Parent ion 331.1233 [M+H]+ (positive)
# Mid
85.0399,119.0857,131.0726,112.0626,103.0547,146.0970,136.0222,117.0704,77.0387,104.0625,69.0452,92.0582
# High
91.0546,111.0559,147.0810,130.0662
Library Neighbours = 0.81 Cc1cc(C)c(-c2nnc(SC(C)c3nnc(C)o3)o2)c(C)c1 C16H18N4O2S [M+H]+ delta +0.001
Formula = C16H18N4O2S
Precursor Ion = C16H19N4O2S+
Groups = thioether, benzene ring
Smiles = Cc1nnc(C(C)Sc2nnc(-c3ccc(C(C)C)cc3)o2)o1
Name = 2-{[1-(5-methyl-1,3,4-oxadiazol-2-yl)ethyl]sulfanyl}-5-[4-(propan-2-yl)phenyl]-1,3,4-oxadiazole
Instrument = Bruker timsTOF Pro 2
Collision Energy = 60 eV
Ccs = 183.3
